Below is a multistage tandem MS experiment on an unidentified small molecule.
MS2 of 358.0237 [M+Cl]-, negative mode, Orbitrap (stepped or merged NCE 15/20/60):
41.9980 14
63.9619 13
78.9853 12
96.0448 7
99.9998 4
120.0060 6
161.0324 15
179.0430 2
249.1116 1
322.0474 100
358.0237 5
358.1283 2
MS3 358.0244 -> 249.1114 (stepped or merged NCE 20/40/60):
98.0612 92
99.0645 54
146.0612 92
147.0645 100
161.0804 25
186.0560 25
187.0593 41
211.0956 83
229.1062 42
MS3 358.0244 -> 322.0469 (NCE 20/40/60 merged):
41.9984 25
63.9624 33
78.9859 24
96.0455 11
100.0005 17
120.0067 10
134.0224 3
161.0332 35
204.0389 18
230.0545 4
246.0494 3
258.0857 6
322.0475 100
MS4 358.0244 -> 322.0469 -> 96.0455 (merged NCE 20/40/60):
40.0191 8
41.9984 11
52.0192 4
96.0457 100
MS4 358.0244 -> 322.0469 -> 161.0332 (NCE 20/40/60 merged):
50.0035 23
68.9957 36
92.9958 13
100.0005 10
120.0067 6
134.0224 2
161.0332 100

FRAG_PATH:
C11H12ClF3N3O3S- -(ClH)-> C11H11F3N3O3S- -(C6H5F3N2O2S)-> C5H6NO-
C11H12ClF3N3O3S- -(ClH)-> C11H11F3N3O3S- -(C5H7NO3S)-> C6H4F3N2-
Formula: C11H12F3N3O3S
Smiles: Cc1nc(C(=O)NC2CCS(=O)(=O)C2)cc(C(F)(F)F)n1
